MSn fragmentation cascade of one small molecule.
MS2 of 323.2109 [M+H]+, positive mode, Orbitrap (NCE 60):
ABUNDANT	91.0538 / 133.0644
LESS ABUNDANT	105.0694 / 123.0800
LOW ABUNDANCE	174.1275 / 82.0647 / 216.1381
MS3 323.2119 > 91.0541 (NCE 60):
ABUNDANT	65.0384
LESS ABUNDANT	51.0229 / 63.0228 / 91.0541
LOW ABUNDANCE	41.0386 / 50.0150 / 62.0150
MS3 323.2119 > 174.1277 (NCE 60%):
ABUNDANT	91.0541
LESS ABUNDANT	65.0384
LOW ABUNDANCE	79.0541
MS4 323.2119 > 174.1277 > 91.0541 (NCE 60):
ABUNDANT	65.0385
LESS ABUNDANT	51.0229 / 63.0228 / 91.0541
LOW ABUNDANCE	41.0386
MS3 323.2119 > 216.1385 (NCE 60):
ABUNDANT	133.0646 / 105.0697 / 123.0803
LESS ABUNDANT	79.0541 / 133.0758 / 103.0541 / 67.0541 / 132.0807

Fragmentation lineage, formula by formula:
C21H27N2O+ -(C14H20N2O)-> C7H7+
C21H27N2O+ -(C9H11NO)-> C12H16N+ -(C5H9N)-> C7H7+
C21H27N2O+ -(C7H9N)-> C14H18NO+
Empirical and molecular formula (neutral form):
C21H26N2O
Translate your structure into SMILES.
Cc1cc(C)cc(C(=O)NC2CCN(Cc3ccccc3)CC2)c1
What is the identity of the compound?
N-(1-benzyl-4-piperidinyl)-3,5-dimethylbenzamide
